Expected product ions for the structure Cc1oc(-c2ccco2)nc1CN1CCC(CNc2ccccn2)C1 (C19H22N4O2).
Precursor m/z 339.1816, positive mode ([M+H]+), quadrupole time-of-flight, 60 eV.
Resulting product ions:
strong (>30%): 94.029
medium (5-30%): 69.034 107.060 162.055
weak (<5%): 78.034 95.060
Collision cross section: 176.2
